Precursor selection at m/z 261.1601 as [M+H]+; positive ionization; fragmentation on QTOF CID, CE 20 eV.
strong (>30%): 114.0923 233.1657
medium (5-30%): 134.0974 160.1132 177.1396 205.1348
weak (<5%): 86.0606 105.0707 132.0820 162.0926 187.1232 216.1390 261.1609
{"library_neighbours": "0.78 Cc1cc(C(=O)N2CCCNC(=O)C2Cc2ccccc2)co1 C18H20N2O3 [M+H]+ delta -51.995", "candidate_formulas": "C15H20N2O2 (+1.3 ppm), C12H21FN2O3 (-3.1 ppm), C13H25O3P (-5.0 ppm), C10H20F4N2O (+6.3 ppm), C8H17FN8O (+7.3 ppm); 8 CHNOPSFCl formulas within 10 ppm", "formula": "C15H20N2O2", "fragments": "233.1657 C14H21N2O+; 216.1390 C14H18NO+; 205.1348 C12H17N2O+; 177.1396 C11H17N2+; 160.1132 C11H14N+; 134.0974 C9H12N+; 114.0923 C6H12NO+; 86.0606 C4H8NO+", "rdbe": "7", "smiles": "CCC(=O)N1CCCNC(=O)C1Cc1ccccc1"}
